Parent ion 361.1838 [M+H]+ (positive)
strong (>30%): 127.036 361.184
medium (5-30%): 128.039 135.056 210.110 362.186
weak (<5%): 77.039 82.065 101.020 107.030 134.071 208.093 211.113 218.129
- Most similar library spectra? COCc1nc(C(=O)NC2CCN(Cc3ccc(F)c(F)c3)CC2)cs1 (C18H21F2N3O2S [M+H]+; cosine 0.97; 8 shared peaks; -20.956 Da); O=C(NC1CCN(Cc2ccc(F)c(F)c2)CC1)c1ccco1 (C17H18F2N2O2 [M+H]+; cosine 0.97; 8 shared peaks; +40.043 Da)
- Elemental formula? C19H22F2N4O
- Peak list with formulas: 210.110 C12H14F2N+; 135.056 C7H7N2O+; 127.036 C7H5F2+
- Which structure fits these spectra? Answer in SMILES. O=C(NC1CCN(Cc2ccc(F)c(F)c2)CC1)c1cc(C2CC2)[nH]n1
- Molecule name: 5-cyclopropyl-N-{1-[(3,4-difluorophenyl)methyl]piperidin-4-yl}-1H-pyrazole-3-carboxamide
- Which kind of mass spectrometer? Bruker timsTOF Pro 2
- Energy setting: stepped 20/40/60 eV
- Collision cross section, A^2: 188.5
